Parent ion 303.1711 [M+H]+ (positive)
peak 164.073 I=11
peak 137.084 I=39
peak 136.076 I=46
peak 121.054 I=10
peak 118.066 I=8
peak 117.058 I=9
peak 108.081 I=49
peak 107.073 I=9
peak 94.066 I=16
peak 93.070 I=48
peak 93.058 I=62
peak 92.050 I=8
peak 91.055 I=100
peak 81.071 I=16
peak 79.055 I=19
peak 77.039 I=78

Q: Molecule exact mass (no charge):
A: 302.1630
Q: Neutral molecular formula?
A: C17H22N2O3
Q: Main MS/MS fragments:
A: 137.084 C8H11NO+, 136.076 C8H10NO+, 108.081 C7H10N+, 93.070 C7H9+, 93.058 C6H7N+, 91.055 C7H7+, 79.055 C6H7+, 77.039 C6H5+
Q: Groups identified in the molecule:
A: amide, alcohol, pyridine, pyrrolidine
Q: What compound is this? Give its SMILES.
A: CC(C)c1cc(C(=O)N2CC3CC4CC3C2C4O)cc(O)n1
Q: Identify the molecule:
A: 4-[2-hydroxy-6-(propan-2-yl)pyridine-4-carbonyl]-4-azatricyclo[4.2.1.0,3,7]nonan-2-ol
Q: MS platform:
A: Bruker timsTOF Pro 2
Q: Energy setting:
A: 60 eV
Q: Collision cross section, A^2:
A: 175.3
